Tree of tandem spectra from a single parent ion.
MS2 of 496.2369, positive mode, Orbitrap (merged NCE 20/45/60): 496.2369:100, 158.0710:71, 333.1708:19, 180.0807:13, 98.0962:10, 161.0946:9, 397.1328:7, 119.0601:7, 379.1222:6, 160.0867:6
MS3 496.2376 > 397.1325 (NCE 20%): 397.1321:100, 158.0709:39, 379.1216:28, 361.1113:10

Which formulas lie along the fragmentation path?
C26H34N5O3S+ -(C6H13N)-> C20H21N4O3S+
1. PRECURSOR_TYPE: [M+H]+
2. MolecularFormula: C26H33N5O3S
3. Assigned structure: CC1CCN(S(=O)(=O)c2ccc3c(ccn3CCC(=O)N3CCN(c4ccccn4)CC3)c2)CC1
4. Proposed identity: 3-{5-[(4-METHYLPIPERIDIN-1-YL)SULFONYL]-1H-INDOL-1-YL}-1-[4-(PYRIDIN-2-YL)PIPERAZIN-1-YL]PROPAN-1-ONE
